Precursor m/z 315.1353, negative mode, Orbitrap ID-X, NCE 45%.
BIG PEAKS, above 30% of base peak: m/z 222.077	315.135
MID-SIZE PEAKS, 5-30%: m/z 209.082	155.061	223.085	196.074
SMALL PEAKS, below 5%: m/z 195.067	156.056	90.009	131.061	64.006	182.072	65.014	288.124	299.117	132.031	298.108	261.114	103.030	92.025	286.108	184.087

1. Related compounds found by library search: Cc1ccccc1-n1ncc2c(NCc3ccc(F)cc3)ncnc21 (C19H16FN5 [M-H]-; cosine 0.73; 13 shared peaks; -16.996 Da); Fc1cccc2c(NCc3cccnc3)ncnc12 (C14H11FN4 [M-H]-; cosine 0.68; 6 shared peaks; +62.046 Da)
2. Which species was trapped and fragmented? [M-H]-
3. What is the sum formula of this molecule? C18H16N6
4. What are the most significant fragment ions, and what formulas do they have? 223.085 C12H9N5-, 222.077 C12H8N5-, 209.082 C12H9N4-
5. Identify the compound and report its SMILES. Cc1cccc(-n2ncc3c(NCc4cccnc4)ncnc32)c1
